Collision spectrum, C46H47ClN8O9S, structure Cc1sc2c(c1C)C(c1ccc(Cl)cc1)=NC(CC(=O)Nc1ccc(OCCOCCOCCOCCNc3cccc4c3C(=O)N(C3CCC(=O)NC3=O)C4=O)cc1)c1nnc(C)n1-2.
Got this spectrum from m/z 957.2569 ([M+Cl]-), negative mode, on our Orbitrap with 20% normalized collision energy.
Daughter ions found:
355.077  49 / 565.193  100 / 921.276  61
